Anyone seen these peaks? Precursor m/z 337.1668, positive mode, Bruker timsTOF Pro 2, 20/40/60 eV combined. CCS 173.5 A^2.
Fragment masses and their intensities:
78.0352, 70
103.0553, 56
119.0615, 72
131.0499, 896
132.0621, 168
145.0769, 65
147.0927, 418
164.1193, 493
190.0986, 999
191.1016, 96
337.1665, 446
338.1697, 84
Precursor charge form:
[M+H]+
Uncharged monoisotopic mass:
336.1586
What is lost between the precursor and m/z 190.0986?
C9H9NO
What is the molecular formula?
C19H20N4O2
Please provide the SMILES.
c1ccc(N2CCC(NC(=O)NCc3cc4ccccc4o3)C2)nc1
